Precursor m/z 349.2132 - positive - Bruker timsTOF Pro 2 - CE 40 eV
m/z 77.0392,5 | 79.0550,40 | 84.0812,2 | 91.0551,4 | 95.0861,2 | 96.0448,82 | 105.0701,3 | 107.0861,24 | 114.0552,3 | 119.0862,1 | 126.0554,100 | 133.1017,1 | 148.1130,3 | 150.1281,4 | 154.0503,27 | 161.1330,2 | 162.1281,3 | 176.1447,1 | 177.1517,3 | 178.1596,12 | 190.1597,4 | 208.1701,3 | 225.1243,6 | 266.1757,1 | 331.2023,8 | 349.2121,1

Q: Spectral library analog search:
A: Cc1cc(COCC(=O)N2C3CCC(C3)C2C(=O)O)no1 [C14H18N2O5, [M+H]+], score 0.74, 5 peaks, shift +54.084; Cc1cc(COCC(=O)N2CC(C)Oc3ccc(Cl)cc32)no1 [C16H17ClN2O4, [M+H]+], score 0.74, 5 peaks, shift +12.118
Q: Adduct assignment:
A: [M+H]+
Q: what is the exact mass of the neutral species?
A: 348.2049
Q: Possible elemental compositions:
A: C16H29FN2O5 (-0.4 ppm), C19H28N2O4 (+2.9 ppm), C20H29FN2S (+6.8 ppm), C18H31F2O2P (+8.5 ppm); 31 CHNOPSFCl formulas within 10 ppm
Q: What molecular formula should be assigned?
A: C19H28N2O4
Q: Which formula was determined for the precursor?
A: C19H29N2O4+
Q: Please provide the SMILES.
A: C1C2CCC(C2)C12CN(C(=O)COCc1cc(C)on1)CC(C)(C)O2
